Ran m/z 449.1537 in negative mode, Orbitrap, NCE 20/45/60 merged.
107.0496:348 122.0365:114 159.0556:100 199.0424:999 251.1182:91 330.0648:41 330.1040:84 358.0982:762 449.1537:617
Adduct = [M-H]-
Neutral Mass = 450.1613
Formula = C25H26N2O4S
Smiles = C1(=O)CCc2cc(NS(=O)(=O)c3cc(C)ccc3OCC)ccc2N1Cc1ccccc1
